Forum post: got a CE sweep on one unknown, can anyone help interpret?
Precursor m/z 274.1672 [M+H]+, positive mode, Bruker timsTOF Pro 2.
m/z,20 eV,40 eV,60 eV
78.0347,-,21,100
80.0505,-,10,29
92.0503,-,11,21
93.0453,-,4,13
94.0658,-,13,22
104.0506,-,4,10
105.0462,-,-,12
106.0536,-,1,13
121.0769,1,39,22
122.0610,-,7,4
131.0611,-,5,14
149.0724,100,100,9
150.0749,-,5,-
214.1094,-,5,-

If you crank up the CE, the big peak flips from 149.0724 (C8H9N2O+) to 78.0347 (C5H4N+).
1. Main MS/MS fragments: 149.0724 C8H9N2O+; 131.0611 C8H7N2+; 121.0769 C7H9N2+; 106.0536 C6H6N2+; 105.0462 C6H5N2+; 94.0658 C6H8N+; 93.0453 C5H5N2+; 92.0503 C6H6N+
2. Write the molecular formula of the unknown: C14H19N5O
3. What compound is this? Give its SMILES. CC(C)n1cc(NC(=O)c2cccnc2N(C)C)cn1
